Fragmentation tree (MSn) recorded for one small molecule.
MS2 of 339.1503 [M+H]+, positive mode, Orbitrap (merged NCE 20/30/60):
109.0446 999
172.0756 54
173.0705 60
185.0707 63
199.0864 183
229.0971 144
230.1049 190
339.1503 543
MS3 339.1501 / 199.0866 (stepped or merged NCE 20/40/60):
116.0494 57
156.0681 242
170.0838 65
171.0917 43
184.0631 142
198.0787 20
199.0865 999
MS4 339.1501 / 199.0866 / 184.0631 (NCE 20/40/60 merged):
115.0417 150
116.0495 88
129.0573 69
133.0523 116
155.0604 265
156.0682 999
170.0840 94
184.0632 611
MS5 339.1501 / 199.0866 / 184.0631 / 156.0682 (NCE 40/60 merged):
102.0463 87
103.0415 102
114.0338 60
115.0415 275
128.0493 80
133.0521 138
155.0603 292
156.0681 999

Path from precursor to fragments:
C20H20FN2O2+, minus C8H9FO gives C12H11N2O+, minus CH3 gives C11H8N2O+, minus CO gives C10H8N2+
{"formula": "C20H19FN2O2", "smiles": "Fc1ccc(COc2cccc3ccc(N4CCOCC4)nc23)cc1"}
